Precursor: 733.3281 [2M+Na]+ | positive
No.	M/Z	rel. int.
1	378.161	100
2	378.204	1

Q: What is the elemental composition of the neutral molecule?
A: C20H22FN3O2
Q: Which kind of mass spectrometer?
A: Bruker timsTOF Pro 2
Q: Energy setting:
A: 20 eV
Q: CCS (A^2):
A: 263.6
